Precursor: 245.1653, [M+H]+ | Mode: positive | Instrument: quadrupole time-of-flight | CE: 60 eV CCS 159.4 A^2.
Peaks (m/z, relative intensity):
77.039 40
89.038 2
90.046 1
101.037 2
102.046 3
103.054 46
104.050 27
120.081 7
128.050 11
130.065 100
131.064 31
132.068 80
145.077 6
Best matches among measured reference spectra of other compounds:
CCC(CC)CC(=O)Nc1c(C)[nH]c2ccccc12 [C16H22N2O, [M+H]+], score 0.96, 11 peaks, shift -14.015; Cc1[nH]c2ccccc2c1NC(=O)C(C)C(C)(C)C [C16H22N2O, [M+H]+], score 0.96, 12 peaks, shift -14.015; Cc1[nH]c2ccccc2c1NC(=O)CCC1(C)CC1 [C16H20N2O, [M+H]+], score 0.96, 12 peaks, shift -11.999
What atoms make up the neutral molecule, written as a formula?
C15H20N2O
Assign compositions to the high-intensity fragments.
132.068 C8H8N2+, 130.065 C9H8N+, 77.039 C6H5+
Diagnostic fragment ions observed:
77.039 = phenyl
Structure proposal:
Cc1[nH]c2ccccc2c1NC(=O)CC(C)(C)C
